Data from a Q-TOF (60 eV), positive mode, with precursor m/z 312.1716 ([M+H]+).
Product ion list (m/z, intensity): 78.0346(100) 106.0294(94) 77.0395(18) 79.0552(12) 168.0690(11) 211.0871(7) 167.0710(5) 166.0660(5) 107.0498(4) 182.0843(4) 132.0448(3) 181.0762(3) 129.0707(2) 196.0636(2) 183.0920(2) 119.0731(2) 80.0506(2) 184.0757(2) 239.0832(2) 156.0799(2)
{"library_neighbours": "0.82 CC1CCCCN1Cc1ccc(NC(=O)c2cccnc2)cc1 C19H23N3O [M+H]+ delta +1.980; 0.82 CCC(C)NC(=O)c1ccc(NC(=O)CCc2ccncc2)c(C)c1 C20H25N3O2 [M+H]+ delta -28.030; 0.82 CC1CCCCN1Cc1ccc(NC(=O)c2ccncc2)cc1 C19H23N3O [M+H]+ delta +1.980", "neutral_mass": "311.1634", "candidate_formulas": "C10H23ClFN7O (+2.1 ppm), C17H26ClNO2 (-2.8 ppm), C18H21N3O2 (+3.0 ppm); 26 CHNOPSFCl formulas within 10 ppm", "formula": "C18H21N3O2", "fragments": "211.0871 C13H11N2O+, 168.0690 C11H8N2+, 106.0294 C6H4NO+, 78.0346 C5H4N+, 77.0395 C6H5+", "diagnostic_ions": "77.0395 = phenyl", "smiles": "Cc1ccc(NC(=O)c2cccnc2)cc1C(=O)N(C)C(C)C"}
